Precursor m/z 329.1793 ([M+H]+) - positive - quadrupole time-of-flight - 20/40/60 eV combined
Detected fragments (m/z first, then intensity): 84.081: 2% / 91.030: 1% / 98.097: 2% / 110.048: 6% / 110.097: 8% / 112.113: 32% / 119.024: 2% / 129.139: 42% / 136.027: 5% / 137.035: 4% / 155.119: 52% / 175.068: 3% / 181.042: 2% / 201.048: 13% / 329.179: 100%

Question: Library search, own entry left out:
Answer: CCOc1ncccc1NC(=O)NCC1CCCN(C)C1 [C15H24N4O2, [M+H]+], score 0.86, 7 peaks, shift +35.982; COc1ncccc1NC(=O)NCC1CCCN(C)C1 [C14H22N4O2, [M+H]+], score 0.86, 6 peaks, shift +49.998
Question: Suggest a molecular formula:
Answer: C15H22F2N4O2
Question: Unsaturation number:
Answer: 6
Question: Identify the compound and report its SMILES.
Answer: CN1CCCC(CNC(=O)Nc2cccnc2OCC(F)F)C1
Question: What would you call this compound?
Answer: 1-[2-(2,2-difluoroethoxy)pyridin-3-yl]-3-[(1-methylpiperidin-3-yl)methyl]urea
